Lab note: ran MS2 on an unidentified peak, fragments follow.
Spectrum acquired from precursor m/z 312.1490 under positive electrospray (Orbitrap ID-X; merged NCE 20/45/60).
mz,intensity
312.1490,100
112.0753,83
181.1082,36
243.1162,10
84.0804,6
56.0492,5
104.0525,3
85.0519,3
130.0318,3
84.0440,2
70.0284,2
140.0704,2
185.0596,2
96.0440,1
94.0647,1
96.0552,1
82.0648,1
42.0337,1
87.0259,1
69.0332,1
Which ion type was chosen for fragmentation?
[M+H]+
Uncharged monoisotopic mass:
311.1416
Any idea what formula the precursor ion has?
C13H22N5O2S+
Fragment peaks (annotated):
243.1162 C11H19N2O2S+, 181.1082 C8H13N4O+, 112.0753 C6H10NO+, 84.0804 C5H10N+, 56.0492 C3H6N+
Fragment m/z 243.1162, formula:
C11H19N2O2S+
Q: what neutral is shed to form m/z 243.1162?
C2H3N3
Formula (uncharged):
C13H21N5O2S
What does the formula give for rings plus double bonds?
6
Which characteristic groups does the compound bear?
amide; tertiary amine; thioether; morpholine
Molecular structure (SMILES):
O=C(C1CN(CCn2nccn2)CCO1)N1CCSCC1
